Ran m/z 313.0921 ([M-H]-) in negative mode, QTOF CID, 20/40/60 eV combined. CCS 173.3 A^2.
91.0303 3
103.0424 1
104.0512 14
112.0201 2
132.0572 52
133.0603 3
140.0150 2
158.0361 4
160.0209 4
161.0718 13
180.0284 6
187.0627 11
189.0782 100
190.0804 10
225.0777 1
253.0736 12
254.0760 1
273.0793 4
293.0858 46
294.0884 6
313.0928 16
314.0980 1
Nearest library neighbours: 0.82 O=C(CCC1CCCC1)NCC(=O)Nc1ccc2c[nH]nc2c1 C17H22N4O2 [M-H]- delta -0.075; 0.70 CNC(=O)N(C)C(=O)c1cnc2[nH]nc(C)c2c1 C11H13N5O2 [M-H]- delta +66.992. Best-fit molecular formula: C13H13F3N4O2. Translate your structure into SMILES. O=C(CCC(F)(F)F)NCC(=O)Nc1ccc2c[nH]nc2c1. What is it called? 4,4,4-trifluoro-N-{[(2H-indazol-6-yl)carbamoyl]methyl}butanamide.
